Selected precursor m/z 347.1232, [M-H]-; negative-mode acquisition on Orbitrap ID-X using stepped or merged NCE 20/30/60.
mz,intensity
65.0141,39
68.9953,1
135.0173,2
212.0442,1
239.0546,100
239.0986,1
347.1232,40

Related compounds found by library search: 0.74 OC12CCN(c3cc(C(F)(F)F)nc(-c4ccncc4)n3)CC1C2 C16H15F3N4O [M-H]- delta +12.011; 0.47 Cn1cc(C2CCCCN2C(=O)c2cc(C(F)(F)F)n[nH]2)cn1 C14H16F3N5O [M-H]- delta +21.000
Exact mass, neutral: 348.1310
Formulas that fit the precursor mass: C15H25ClF4S (+0.9 ppm), C16H15F3N6 (-1.6 ppm), C11H21FN8S2 (-2.8 ppm); 39 CHNOPSFCl formulas within 5 ppm
State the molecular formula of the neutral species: C16H15F3N6
Connectivity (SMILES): Cc1c(CNc2cc(C(F)(F)F)nc(-c3cccnc3)n2)cnn1C
